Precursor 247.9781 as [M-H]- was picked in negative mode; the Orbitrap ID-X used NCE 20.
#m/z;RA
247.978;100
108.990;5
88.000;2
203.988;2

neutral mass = 248.9861
formula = C6HF6NO3
precursor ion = C6F6NO3-
smiles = O=C(O)c1c(C(F)(F)F)noc1C(F)(F)F
name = bis(trifluoromethyl)-1,2-oxazole-4-carboxylic acid
